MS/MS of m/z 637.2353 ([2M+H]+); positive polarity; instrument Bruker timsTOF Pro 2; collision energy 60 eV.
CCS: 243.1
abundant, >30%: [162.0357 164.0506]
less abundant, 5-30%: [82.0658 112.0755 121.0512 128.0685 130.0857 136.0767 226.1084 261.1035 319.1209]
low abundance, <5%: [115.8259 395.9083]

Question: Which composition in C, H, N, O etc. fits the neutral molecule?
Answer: C15H15FN4O3
Question: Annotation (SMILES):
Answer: CC1(C(=O)O)CCN(C(=O)c2cn(-c3ccc(F)cc3)nn2)C1
